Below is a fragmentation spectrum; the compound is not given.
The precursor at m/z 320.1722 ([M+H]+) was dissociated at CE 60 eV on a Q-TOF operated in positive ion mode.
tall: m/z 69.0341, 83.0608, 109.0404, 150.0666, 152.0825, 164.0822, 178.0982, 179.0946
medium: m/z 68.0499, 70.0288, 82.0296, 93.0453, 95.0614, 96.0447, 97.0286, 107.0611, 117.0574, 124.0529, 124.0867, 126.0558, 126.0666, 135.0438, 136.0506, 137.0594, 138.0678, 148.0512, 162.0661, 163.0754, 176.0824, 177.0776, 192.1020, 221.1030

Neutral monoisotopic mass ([M+H]+): 320.1722 - 1.0073 = 319.1649 Da
Elemental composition C15H21N5O3 (+1.5 ppm, RDBE 8), picked from 21 formulas within 10 ppm.
Fragments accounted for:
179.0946 C8H11N4O+, loss of C7H11NO2
178.0982 C9H12N3O+, loss of C6H10N2O2
177.0776 C8H9N4O+, loss of C7H13NO2
164.0822 C8H10N3O+, loss of C7H12N2O2
152.0825 C7H10N3O+, loss of C8H12N2O2
150.0666 C7H8N3O+, loss of C8H14N2O2
109.0404 C5H5N2O+, loss of C10H17N3O2
83.0608 C4H7N2+, loss of C11H15N3O3
69.0341 C4H5O+, loss of C11H17N5O2
Likely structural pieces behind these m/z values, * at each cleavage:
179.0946 *Oc1ccnc(N2CCN(*)CC2)n1
178.0982 *CCN(CC*)c1nccc(OC)n1
177.0776 *Oc1ccnc(N2CCN(*)CC2)n1
109.0404 *c1nccc(OC)n1
Best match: CNC(=O)C1(C(=O)N2CCN(c3nccc(OC)n3)CC2)CC1 [C15H21N5O3]
